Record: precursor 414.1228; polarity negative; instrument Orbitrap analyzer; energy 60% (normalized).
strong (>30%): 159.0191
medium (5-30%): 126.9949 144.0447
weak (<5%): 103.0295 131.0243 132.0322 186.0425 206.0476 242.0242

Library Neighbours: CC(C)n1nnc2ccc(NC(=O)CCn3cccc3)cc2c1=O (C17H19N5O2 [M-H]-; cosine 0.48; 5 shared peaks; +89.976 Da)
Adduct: [M-H]-
Neutral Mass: 415.1299
Formula: C21H22ClN3O4
Smiles: CC(Oc1ccccc1Cl)C(=O)Nc1ccc2onc(CN3CCOCC3)c2c1
